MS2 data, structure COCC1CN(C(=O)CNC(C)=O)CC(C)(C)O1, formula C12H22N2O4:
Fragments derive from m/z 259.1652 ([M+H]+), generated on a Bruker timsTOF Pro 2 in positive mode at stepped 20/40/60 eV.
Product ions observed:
(84.0815 16) C5H10N+; (86.0973 8) C5H12N+; (88.0765 3) C4H10NO+; (100.0398 5) C4H6NO2+; (110.0967 5) C7H12N+; (128.1076 8) C7H14NO+; (142.1228 3) C8H16NO+; (160.1337 100) C8H18NO2+
(199.1446 6) C10H19N2O2+; (217.1554 17) C10H21N2O3+; (241.1551 21) C12H21N2O3+; (259.1659 15) C12H23N2O4+
CCS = 160.9
